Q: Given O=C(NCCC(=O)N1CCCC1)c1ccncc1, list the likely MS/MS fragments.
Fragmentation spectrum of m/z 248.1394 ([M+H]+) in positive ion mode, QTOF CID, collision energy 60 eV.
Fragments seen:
79.042(100) C5H5N+
135.056(13) C7H7N2O+
78.034(9) C5H4N+
107.037(7) C6H5NO+
106.029(6) C6H4NO+
72.081(3) C4H10N+
107.060(2) C6H7N2+
Ion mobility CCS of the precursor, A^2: 166.4
